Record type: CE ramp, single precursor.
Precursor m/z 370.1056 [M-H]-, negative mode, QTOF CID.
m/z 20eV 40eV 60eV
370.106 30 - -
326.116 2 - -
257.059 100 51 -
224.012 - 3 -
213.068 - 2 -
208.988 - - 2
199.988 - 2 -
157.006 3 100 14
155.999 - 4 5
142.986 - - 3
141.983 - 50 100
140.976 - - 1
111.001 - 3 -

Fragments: 157.006 C7H6ClO2-
Formula: C17H22ClNO6
Smiles: COc1cc(C(=O)N2CCOCC2C(=O)O)cc(Cl)c1OCC(C)C
Name: 4-[3-chloro-5-methoxy-4-(2-methylpropoxy)benzoyl]morpholine-3-carboxylic acid
